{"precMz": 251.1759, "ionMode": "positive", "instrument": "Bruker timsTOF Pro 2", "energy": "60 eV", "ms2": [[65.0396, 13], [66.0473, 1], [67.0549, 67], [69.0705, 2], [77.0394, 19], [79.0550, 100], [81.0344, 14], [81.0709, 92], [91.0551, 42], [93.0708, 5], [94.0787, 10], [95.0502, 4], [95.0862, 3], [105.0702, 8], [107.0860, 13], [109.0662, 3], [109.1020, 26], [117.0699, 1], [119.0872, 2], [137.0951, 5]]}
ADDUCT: [M+H]+
FORMULA: C14H22N2O2
GROUPS: amide, lactam
SMILES: CN(C(=O)C1=CCC(C)(C)CC1)C1CCNC1=O
NAME: N,4,4-trimethyl-N-(2-oxopyrrolidin-3-yl)cyclohex-1-ene-1-carboxamide
